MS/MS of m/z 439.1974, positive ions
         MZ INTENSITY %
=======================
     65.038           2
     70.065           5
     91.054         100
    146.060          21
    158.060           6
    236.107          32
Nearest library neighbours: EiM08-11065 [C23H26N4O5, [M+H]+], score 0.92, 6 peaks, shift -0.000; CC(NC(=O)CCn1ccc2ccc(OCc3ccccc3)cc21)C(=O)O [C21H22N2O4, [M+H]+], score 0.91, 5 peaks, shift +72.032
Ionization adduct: [M+H]+
Formula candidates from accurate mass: C11H33Cl2N10O2P (-0.3 ppm), C23H26N4O5 (-0.4 ppm), C16H32F2O11 (-2.6 ppm), C25H36Cl2S (-3.1 ppm); 84 CHNOPSFCl formulas within 5 ppm
Candidate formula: C23H26N4O5
double_bond_equivalents: 13
Which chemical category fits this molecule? Carboxylic acids and derivatives / Amino acids, peptides, and analogues
Annotated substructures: carboxylic acid; amide; urea; benzene ring; indole
Predicted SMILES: NC(=O)NCCCC(NC(=O)Cn1ccc2ccc(OCc3ccccc3)cc21)C(=O)O
Identify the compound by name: EiM08-12174
Instrument: Orbitrap ID-X
Collision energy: 60% (normalized)
